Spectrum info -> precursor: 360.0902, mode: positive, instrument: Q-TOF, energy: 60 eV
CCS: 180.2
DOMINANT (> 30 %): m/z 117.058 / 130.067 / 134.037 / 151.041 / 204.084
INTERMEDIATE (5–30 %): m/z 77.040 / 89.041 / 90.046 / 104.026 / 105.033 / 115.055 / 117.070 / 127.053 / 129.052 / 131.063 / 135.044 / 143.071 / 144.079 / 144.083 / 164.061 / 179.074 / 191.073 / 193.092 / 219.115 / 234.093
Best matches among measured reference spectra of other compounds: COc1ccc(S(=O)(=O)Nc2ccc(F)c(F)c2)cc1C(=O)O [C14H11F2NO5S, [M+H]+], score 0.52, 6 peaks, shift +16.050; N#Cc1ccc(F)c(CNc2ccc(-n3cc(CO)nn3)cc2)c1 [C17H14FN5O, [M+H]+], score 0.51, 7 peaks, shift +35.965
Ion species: [M+H]+
What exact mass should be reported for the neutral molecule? 359.0827
Candidate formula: C18H17NO5S
Which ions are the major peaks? 134.037 C8H6O2+, 117.058 C8H7N+, 105.033 C7H5O+
Signature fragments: 135.044 = methylenedioxybenzyl or methoxybenzoyl; 105.033 = benzoyl; 77.040 = phenyl
SMILES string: COc1cc(S(=O)(=O)N2CC3(CC3)c3ccccc32)ccc1C(=O)O
